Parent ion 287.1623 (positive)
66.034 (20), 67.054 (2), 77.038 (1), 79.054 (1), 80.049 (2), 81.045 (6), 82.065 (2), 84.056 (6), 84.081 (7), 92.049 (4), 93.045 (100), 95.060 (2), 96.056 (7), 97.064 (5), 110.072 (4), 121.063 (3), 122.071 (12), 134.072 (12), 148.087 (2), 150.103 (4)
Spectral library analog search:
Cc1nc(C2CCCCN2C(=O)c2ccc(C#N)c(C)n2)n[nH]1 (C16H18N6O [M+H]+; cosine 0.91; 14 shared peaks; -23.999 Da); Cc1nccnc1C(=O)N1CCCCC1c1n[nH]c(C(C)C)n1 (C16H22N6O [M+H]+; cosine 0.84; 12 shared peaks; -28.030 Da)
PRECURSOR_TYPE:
[M+H]+
Which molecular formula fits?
C14H18N6O
Annotation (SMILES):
Cc1nc(C2CCCCN2C(=O)c2nccnc2C)n[nH]1
MS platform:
Bruker timsTOF Pro 2
Which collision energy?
60 eV
CCS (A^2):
165.3
